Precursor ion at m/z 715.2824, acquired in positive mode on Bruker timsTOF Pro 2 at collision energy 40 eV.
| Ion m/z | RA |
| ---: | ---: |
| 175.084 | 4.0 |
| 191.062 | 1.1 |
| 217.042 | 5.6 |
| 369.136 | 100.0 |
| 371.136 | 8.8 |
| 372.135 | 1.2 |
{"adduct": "[2M+Na]+", "formula": "C17H22N4O2S", "fragments": "175.084 C8H12N2NaO+", "smiles": "C1CC1C(NC(=O)NCc1ccc(C)nc1OC)c1ncc(C)s1", "name": "3-[cyclopropyl(5-methyl-1,3-thiazol-2-yl)methyl]-1-[(2-methoxy-6-methylpyridin-3-yl)methyl]urea"}
